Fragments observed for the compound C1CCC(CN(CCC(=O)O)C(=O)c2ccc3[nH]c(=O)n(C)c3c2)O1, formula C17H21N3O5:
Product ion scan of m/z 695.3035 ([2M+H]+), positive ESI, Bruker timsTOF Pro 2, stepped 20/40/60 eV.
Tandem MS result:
major [>30%]: [348.1567 / 175.0512]
moderate [5-30%]: [156.1015 / 114.0916]
CCS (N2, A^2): 253.9
